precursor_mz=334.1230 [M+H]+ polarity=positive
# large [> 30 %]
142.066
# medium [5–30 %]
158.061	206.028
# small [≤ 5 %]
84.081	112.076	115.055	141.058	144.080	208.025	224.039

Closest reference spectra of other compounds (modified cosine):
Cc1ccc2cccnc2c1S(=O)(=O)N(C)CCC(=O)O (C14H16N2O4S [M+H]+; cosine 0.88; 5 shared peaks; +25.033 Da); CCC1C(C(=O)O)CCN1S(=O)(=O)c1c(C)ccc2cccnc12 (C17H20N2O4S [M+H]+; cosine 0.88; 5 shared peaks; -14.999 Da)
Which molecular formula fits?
C16H19N3O3S
Main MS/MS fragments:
206.028 C10H8NO2S+, 142.066 C10H8N+, 84.081 C5H10N+
Hallmark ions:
84.081 = tetrahydropyridinium (piperidine type)
What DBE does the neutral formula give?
9
Write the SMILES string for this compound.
Cc1ccc2cccnc2c1S(=O)(=O)N1CCCC(C(N)=O)C1
Which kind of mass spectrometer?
Bruker timsTOF Pro 2
Collision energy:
40 eV
Collision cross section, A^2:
167.9
